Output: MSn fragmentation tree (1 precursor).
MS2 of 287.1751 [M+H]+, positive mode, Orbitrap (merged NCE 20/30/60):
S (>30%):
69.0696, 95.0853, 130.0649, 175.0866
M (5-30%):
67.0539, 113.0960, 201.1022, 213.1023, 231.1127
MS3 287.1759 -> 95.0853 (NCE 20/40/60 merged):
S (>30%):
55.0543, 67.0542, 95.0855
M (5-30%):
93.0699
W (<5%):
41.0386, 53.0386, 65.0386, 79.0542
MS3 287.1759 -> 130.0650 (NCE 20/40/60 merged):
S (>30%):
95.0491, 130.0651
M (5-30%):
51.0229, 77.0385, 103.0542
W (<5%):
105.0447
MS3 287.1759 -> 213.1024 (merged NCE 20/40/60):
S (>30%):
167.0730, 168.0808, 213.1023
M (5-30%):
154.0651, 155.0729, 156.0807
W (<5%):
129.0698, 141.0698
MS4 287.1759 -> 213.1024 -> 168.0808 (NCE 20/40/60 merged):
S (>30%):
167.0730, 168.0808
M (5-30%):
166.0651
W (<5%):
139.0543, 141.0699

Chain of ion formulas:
C17H23N2O2+ -(C10H12N2O2)-> C7H11+
C17H23N2O2+ -(C8H15NO2)-> C9H8N+
C17H23N2O2+ -(C4H10O)-> C13H13N2O+ -(CH3NO)-> C12H10N+
Q: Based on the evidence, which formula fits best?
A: C17H22N2O2
Q: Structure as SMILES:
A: CC1(C)CC(NC(=O)Cn2ccc3ccccc32)CCO1
Q: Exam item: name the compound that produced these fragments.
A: N-(2,2-dimethyltetrahydro-2H-pyran-4-yl)-2-(1H-indol-1-yl)acetamide
